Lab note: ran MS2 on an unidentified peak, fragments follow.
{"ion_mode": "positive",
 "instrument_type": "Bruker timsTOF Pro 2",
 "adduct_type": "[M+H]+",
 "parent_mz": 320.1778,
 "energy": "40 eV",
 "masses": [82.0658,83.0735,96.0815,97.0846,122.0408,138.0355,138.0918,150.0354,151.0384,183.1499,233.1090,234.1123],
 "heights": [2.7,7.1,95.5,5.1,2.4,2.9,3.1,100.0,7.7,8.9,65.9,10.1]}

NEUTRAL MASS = 319.1696
PRECURSOR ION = C17H23FN3O2+
FRAGMENTS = 233.1090 C13H14FN2O+; 183.1499 C10H19N2O+; 150.0354 C8H5FNO+; 138.0918 C8H12NO+; 96.0815 C6H10N+; 83.0735 C5H9N+
FORMULA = C17H22FN3O2
RDBE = 8
GROUPS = amide, tertiary amine, benzene ring, piperidine, aryl fluoride
SMILES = C(=O)(CC1CCCCN1Cc1nc2ccc(F)cc2o1)NCC
